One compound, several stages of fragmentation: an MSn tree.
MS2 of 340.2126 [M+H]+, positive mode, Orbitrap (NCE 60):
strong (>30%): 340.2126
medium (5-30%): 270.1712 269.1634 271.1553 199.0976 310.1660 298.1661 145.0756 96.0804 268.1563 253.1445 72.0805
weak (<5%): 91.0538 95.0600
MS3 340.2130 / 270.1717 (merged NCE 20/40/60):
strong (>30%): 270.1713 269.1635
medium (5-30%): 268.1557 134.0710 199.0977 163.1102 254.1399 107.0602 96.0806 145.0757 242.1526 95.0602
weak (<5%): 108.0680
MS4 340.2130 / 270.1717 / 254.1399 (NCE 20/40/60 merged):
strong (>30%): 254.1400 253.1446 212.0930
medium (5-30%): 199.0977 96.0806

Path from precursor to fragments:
C19H26N5O+, minus C4H6O gives C15H20N5+, minus CH4 gives C14H16N5+
1. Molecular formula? C19H25N5O
2. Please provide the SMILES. c1(Nc2nc(C)cc(N3CCCC3)n2)ccc(NC(=O)CCC)cc1
